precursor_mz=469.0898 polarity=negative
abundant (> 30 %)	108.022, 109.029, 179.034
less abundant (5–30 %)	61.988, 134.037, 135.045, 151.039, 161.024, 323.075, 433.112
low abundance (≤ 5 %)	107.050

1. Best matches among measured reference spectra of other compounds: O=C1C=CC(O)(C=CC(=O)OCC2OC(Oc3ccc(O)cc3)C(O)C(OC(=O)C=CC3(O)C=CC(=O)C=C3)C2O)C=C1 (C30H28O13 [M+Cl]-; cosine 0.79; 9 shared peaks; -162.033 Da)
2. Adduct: [M+Cl]-
3. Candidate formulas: C27H24Cl2O (-0.1 ppm), C10H21ClF6N8S (+0.3 ppm), C21H22O10 (-2.1 ppm), C13H23ClN10OS2 (+4.1 ppm), C14H28ClFN4O4S2 (-4.7 ppm); 140 CHNOPSFCl formulas within 5 ppm
4. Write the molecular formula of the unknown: C21H22O10
5. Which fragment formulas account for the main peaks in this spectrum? 433.112 C21H21O10-, 179.034 C9H7O4-, 135.045 C8H7O2-, 109.029 C6H5O2-, 108.022 C6H4O2-
6. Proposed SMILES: O=C1C=CC(O)(C=CC(=O)OCC2OC(Oc3ccc(O)cc3)C(O)C(O)C2O)C=C1
7. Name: Robustaside D
8. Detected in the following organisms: Grevillea robusta
9. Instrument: Orbitrap ID-X, MSn scans merged into one pseudo-MS2
10. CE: NCE 20/30/40/60 merged
